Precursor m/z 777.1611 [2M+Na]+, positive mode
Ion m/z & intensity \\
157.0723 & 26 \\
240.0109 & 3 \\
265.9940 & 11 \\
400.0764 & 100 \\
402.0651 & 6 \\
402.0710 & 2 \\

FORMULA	C17H19N3O3S2
GROUPS	sulfone; urea; pyridine; thiophene
SMILES	CC1CC(NC(=O)Nc2cccc(C3CC3)n2)c2ccsc2S1(=O)=O
INSTRUMENT	Bruker timsTOF Pro 2
COLLISION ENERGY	stepped 20/40/60 eV
CCS	276.6
